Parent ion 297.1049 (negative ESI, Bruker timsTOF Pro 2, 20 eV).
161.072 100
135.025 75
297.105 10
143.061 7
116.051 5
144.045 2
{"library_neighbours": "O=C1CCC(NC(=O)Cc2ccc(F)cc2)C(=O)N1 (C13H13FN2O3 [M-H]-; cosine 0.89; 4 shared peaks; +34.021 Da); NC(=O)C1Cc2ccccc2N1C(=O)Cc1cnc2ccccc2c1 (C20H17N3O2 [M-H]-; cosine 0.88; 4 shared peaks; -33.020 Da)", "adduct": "[M-H]-", "formula": "C17H15FN2O2", "fragments": "161.072 C9H9N2O-, 143.061 C9H7N2-, 135.025 C8H4FO-, 116.051 C8H6N-", "groups": "amide; benzene ring; aryl fluoride", "smiles": "NC(=O)C1Cc2ccccc2N1C(=O)Cc1ccc(F)cc1"}
